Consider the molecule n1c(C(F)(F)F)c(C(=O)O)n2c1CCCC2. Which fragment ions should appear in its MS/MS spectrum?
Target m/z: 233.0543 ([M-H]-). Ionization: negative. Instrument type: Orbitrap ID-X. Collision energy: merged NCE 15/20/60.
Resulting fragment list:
# m/z	Height
187.0485	1.000
189.0642	0.169
161.0325	0.126
87.9999	0.125
106.9983	0.076
96.0249	0.066
66.0344	0.054
233.0540	0.052
169.0575	0.039
149.0513	0.026
